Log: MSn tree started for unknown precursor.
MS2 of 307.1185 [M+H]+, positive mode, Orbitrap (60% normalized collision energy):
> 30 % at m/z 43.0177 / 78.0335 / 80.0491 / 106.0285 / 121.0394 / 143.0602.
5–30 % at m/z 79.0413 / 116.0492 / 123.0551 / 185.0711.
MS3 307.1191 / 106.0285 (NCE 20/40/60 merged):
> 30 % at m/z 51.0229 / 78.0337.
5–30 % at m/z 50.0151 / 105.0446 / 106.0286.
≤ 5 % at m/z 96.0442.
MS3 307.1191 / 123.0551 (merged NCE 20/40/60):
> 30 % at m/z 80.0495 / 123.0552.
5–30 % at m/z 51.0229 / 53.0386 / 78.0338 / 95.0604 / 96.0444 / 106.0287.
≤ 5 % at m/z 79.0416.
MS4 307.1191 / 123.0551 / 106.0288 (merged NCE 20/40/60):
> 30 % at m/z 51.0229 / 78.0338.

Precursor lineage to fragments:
C17H15N4O2+, minus C11H11N3O gives C6H4NO+
C17H15N4O2+, minus C11H8N2O gives C6H7N2O+, minus H3N gives C6H4NO+
{"formula": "C17H14N4O2", "smiles": "CC(=O)c1ccc2[nH]cc(C=NNC(=O)c3ccncc3)c2c1"}
